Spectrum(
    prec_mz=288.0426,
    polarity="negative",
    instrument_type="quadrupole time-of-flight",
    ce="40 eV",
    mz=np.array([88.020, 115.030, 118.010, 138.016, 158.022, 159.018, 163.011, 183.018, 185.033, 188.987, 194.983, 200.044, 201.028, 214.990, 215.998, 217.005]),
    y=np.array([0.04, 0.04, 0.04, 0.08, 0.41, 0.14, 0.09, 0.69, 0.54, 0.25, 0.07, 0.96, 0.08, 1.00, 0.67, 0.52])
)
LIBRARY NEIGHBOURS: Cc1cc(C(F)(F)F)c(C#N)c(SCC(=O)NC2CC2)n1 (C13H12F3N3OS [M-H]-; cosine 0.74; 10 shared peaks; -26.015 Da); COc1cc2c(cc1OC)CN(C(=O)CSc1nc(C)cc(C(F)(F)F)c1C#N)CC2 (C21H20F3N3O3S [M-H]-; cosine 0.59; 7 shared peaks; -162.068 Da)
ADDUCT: [M-H]-
FORMULA: C11H10F3N3OS
SMILES: Cc1cc(C(F)(F)F)c(C#N)c(SC(C)C(N)=O)n1
NAME: 2-{[3-cyano-6-methyl-4-(trifluoromethyl)pyridin-2-yl]sulfanyl}propanamide
